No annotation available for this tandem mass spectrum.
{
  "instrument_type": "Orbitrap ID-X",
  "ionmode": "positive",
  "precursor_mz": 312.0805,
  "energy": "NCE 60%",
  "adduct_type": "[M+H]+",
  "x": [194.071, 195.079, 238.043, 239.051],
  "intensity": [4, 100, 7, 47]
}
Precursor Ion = C16H14N3O2S+
Fragments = 238.043 C13H8N3S+; 194.071 C12H8N3+
Neutral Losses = C3H6O2 (C3H6O2 (methyl acetate or propionic acid)) to 238.043
Formula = C16H13N3O2S
Rdbe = 12
Smiles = COC(=O)CSc1cc(C)c(C#N)c2nc3ccccc3n12
